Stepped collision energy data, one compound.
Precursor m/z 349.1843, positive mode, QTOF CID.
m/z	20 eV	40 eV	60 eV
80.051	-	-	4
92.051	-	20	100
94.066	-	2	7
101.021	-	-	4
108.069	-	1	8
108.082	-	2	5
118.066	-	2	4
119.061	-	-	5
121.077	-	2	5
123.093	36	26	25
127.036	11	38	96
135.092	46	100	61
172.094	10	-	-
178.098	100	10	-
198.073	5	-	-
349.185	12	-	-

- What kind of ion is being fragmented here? [M+H]+
- Composition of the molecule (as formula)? C18H22F2N4O
- Predicted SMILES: CCN(Cc1c(F)cccc1F)C(=O)NCc1cccnc1N(C)C
